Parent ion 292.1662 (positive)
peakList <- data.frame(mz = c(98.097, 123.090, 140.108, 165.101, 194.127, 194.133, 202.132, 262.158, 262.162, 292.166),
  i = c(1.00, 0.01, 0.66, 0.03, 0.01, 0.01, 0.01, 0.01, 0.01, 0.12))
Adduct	[M+H-CH3OH]+
Formula	C16H25N3O4
Fragments	140.108 C8H14NO+; 98.097 C6H12N+
Smiles	COC1(c2nc(C3(NC(C)=O)CCCCC3)no2)CCOCC1
Instrument	Bruker timsTOF Pro 2
Collision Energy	20 eV
Ccs	162.9
